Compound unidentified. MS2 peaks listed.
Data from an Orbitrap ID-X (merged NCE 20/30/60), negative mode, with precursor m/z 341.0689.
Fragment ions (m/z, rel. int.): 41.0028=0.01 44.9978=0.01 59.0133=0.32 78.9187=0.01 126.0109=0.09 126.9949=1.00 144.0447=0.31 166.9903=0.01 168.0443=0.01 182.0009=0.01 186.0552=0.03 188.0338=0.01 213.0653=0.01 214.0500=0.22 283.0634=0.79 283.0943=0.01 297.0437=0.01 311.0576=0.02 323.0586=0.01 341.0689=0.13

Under [M-H]-, neutral M equals 341.0689 + 1.0073 = 342.0762 Da.
Taking C18H15ClN2O3 from the 52 candidates at 5 ppm (-2.8 ppm error, RDBE 12).
Candidate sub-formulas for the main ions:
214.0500 C12H8NO3-, loss of C6H6ClN
186.0552 C11H8NO2-, loss of C7H6ClNO
144.0447 C9H6NO-, loss of C9H8ClNO2
126.9949 C6H4ClO-, loss of C12H10N2O2
59.0133 C2H3O2-, loss of C16H11ClN2O
Substructures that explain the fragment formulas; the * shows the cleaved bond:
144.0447 *c1cncc(-c2ccco2)c1
126.9949 *Oc1ccc(Cl)cc1
59.0133 *OCC(*)=O
The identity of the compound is O=C(COc1ccc(Cl)cc1)NCc1cncc(-c2ccco2)c1, formula C18H15ClN2O3.
